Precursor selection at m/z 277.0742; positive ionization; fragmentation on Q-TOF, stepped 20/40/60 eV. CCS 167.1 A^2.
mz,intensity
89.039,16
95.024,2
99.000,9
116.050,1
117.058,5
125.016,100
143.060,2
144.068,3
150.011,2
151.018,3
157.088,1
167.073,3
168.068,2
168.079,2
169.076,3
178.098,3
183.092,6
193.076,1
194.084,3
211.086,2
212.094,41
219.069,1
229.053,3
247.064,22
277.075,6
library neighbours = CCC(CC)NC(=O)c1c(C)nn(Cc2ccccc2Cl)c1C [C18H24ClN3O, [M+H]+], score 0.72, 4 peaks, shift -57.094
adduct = [M+H-CH3OH]+
neutral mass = 308.0928
formula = C15H17ClN2O3
fragments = 247.064 C13H12ClN2O+; 212.094 C13H12N2O+; 194.084 C13H10N2+; 183.092 C12H11N2+; 125.016 C7H6Cl+; 89.039 C7H5+
smiles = COC1(c2nc(Cc3ccccc3Cl)no2)CCOCC1
